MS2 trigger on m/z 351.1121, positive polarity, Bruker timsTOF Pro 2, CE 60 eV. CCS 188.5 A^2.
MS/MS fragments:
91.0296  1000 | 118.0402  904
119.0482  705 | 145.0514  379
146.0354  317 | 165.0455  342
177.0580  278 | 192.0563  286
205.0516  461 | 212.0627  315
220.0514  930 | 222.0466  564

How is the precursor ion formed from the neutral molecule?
[M+H]+
Empirical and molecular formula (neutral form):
C16H11FN8O
Predicted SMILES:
O=C(Nc1ccc(F)c(-c2nc[nH]n2)c1)c1ccnc(-n2cncn2)c1
